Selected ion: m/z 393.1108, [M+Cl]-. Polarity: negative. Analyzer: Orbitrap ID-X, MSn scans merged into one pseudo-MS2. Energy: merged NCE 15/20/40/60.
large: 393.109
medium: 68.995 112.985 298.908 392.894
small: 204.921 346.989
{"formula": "C20H22O6"}
